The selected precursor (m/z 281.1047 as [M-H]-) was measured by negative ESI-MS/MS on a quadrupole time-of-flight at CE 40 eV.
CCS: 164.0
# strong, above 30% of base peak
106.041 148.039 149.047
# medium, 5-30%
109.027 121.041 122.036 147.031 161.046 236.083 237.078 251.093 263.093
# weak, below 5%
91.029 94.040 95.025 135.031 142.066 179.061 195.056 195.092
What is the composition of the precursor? C15H13N4O2-. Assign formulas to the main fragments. 263.093 C15H11N4O-; 251.093 C14H11N4O-; 237.078 C13H9N4O-; 161.046 C7H5N4O-; 149.047 C6H5N4O-; 147.031 C6H3N4O-; 122.036 C5H4N3O-; 106.041 C5H4N3-. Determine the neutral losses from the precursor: H2O (water) to 263.093, CH2O (formaldehyde) to 251.093. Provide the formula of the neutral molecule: C15H14N4O2. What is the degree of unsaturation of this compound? 11. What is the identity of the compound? (1S,2R)-1-({3-methyl-[1,2]oxazolo[5,4-d]pyrimidin-4-yl}amino)-2,3-dihydro-1H-inden-2-ol. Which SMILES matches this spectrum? Cc1noc2ncnc(NC3c4ccccc4CC3O)c12.
